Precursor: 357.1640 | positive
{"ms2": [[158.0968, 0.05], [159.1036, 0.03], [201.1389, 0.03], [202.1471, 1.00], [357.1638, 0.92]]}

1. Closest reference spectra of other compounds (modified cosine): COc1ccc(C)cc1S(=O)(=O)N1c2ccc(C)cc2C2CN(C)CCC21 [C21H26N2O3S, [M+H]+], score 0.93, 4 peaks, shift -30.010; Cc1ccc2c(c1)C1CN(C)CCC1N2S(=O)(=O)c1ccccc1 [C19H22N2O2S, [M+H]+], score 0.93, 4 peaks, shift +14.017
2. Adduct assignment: [M+H]+
3. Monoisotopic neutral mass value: 356.1558
4. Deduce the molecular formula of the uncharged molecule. C20H24N2O2S
5. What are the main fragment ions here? 202.1471 C13H18N2+, 159.1036 C11H13N+, 158.0968 C11H12N+
6. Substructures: tertiary amine, aniline nitrogen, sulfonamide, benzene ring, piperidine
7. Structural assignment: Cc1ccc(S(=O)(=O)N2c3ccc(C)cc3C3CN(C)CCC32)cc1
8. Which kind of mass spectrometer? Bruker timsTOF Pro 2
9. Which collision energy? 20 eV
10. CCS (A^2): 184.3
